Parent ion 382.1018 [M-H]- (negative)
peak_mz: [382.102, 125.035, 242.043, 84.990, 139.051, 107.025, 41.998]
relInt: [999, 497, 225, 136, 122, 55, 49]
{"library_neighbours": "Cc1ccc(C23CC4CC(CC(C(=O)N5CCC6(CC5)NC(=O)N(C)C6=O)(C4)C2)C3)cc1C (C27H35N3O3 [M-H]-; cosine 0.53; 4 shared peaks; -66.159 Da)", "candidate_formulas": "C17H16F3N3O4 (-0.6 ppm), C11H17F3N7O3P (+2.1 ppm), C12H14FN9O5 (-2.9 ppm), C20H18FN3O2S (-3.4 ppm), C15H16ClF2N7O (+4.7 ppm); 73 CHNOPSFCl formulas within 5 ppm", "formula": "C17H16F3N3O4", "fragments": "139.051 C6H7N2O2-, 125.035 C5H5N2O2-, 107.025 C5H3N2O-, 84.990 CF3O-, 41.998 CNO-", "smiles": "COC(=O)c1cnn(CC(=O)NC2(c3ccc(OC(F)(F)F)cc3)CC2)c1", "instrument": "Orbitrap ID-X", "collision_energy": "20% (normalized)"}
